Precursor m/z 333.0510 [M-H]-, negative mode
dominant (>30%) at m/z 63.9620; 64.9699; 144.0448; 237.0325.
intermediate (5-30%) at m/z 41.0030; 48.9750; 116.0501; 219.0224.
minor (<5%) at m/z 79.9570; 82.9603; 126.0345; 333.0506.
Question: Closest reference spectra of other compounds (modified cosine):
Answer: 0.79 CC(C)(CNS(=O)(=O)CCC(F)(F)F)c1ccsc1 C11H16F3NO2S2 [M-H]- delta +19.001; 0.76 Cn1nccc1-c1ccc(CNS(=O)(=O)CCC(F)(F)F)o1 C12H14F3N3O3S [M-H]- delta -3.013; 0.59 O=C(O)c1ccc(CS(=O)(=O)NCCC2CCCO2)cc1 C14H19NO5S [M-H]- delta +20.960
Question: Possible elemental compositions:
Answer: C9H16ClFN2O8 (+1.1 ppm), C10H20ClFN2O3S2 (-1.5 ppm), C11H15FN4O3S2 (+3.9 ppm), C10H18Cl2F2N4S (-4.3 ppm), C13H13F3N2O3S (-4.9 ppm); 57 CHNOPSFCl formulas within 5 ppm
Question: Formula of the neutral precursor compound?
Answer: C13H13F3N2O3S
Question: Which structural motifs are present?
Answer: sulfonamide, pyridine, furan, trifluoromethyl
Question: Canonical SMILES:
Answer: O=S(=O)(CCC(F)(F)F)NCc1cncc(-c2ccco2)c1
Question: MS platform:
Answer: Orbitrap ID-X, MSn scans merged into one pseudo-MS2
Question: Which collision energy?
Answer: stepped or merged NCE 15/20/40/60
